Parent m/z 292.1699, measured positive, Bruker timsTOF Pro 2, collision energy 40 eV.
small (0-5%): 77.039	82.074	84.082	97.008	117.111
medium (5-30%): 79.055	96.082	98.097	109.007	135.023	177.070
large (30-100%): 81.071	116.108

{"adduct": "[M+H]+", "formula": "C12H25N3O3S", "smiles": "CC1CN(S(=O)(=O)NC2CCCC2CN)C(C)CO1"}
